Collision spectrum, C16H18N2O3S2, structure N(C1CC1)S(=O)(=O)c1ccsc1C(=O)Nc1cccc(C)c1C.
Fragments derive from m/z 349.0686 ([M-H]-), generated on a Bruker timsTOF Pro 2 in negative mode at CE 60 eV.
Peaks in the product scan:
# abundant (>30%)
82.9962 [C4H3S-]
# less abundant (5-30%)
146.9581 [C4H3O2S2-],64.9710 [HO2S-],63.9632 [O2S-]
